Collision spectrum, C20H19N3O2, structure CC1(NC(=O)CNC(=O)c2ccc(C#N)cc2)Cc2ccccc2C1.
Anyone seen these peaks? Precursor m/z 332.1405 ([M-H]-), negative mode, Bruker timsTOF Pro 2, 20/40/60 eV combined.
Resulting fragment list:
strong (>30%): 202.0625 [C10H8N3O2-] 332.1411 [C20H18N3O2-] 102.0356 [C7H4N-]
medium (5-30%): 99.0206 [C3H3N2O2-] 159.0566 [C9H7N2O-] 185.0352 [C10H5N2O2-] 141.0462 [C9H5N2-]
CCS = 185.8
